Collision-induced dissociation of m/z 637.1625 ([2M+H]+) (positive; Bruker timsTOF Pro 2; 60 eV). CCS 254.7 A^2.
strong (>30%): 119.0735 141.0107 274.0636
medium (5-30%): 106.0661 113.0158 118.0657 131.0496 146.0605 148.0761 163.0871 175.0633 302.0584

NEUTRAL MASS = 318.0771
PRECURSOR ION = C32H31Cl2N4O6+
FRAGMENTS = 274.0636 C15H13ClNO2+, 141.0107 C7H6ClO+, 119.0735 C8H9N+
FORMULA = C16H15ClN2O3
RDBE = 10
GROUPS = amide; benzene ring; aryl chloride
NAME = N-[4-(carbamoylmethyl)phenyl]-2-(4-chlorophenoxy)acetamide
SMILES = C(=O)(COc1ccc(Cl)cc1)Nc1ccc(CC(N)=O)cc1
